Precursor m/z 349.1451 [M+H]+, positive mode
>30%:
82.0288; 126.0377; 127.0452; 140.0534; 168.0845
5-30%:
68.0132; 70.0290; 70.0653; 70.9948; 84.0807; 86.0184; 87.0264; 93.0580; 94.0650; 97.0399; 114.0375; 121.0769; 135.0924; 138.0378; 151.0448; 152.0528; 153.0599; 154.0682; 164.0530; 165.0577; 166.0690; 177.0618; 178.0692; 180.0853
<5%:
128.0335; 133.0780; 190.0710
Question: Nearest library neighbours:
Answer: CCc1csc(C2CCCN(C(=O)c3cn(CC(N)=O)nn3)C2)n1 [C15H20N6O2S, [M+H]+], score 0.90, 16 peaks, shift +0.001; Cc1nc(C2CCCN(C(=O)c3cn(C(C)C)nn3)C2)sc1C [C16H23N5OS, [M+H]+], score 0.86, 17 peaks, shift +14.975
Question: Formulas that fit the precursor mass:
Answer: C14H24F4O3S (-1.2 ppm), C15H20N6O2S (+2.8 ppm), C12H19ClF2N8 (-3.2 ppm), C12H24ClF3N4S (+4.6 ppm); 80 CHNOPSFCl formulas within 10 ppm
Question: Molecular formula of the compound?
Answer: C15H20N6O2S
Question: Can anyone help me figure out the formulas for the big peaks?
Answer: 168.0845 C9H14NS+, 166.0690 C9H12NS+, 164.0530 C9H10NS+, 140.0534 C7H10NS+, 127.0452 C6H9NS+, 126.0377 C6H8NS+, 94.0650 C6H8N+, 82.0288 C4H4NO+
Question: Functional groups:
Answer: amide, piperidine, thiazole
Question: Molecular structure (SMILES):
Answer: Cc1nc(C2CCCN(C(=O)c3cn(CC(N)=O)nn3)C2)sc1C
Question: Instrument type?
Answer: Bruker timsTOF Pro 2
Question: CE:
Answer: 60 eV
Question: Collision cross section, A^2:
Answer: 181.6
